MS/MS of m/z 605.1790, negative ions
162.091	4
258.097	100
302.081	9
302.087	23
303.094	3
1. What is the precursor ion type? [2M-H]-
2. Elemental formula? C16H17NO3S
3. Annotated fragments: 302.087 C16H16NO3S-; 258.097 C15H16NOS-; 162.091 C10H12NO-
4. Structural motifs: carboxylic acid; amide; benzene ring; thiophene
5. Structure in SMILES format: CCC(C(=O)NCc1ccc(C(=O)O)s1)c1ccccc1
6. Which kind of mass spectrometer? Bruker timsTOF Pro 2
7. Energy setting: stepped 20/40/60 eV
8. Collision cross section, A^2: 241.5
